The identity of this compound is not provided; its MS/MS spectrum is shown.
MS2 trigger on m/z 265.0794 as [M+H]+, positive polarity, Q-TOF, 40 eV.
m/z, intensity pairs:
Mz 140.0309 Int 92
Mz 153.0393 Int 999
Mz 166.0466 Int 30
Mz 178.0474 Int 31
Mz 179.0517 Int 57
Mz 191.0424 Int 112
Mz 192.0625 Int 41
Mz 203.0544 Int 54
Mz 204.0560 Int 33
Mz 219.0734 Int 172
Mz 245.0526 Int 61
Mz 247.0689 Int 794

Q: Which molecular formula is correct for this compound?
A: C13H10F2N2O2
Q: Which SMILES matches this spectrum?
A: c1(-n2nc(C(=O)O)c3c2CCC3)ccc(F)cc1F
